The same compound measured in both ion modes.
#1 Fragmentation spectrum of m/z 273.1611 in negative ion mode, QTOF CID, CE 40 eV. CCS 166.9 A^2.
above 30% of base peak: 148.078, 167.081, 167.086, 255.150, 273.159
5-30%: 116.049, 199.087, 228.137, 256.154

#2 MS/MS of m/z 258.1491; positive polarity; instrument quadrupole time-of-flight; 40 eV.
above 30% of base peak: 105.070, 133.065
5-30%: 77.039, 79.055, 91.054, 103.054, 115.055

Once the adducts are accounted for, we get 274.1684 from 273.1611 as [M-H]-, 274.1684 from 258.1491 as [M+H-NH3]+.
FORMULA	C16H22N2O2
FRAGMENTS	from the [M-H]- precursor, 255.150 C16H19N2O-, 228.137 C15H18NO-, 199.087 C12H11N2O-, 167.081 C8H11N2O2-, 148.078 C9H10NO-
SMILES	CCc1ccccc1C(=O)NC1(C(N)=O)CCCCC1
